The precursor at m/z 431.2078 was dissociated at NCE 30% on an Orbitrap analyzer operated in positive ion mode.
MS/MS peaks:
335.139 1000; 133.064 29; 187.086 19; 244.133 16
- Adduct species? [M+H]+
- What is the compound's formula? C25H26N4O3
- What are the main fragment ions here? 335.139 C20H19N2O3+
- Rings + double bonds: 15
- What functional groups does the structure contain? amide; methoxy; benzene ring; pyrazole
- Structure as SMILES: COc1ccc(CC(=O)Nc2ccc(-c3nc(Cn4nc(C)cc4C)c(C)o3)cc2)cc1
